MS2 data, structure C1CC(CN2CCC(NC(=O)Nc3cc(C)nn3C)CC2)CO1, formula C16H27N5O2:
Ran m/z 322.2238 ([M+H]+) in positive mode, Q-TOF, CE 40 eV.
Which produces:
above 30% of base peak at m/z 98.097 112.088 138.067 139.087 211.145.
5-30% at m/z 125.072.
below 5% at m/z 70.066 95.061 96.081 97.065 110.072 127.087 168.138.
CCS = 183.6
